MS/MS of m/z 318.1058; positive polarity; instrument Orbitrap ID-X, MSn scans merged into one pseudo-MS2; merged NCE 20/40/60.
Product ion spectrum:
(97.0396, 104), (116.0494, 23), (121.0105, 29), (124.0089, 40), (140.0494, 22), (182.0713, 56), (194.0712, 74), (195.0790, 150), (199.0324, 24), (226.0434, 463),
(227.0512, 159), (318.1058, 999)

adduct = [M+H]+
neutral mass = 317.0987
formula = C19H15N3S
fragments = 227.0512 C12H9N3S+, 226.0434 C12H8N3S+, 195.0790 C12H9N3+, 194.0712 C12H8N3+
smiles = Cc1ccc(Sc2c(-c3ccccc3)nc3ncccn23)cc1
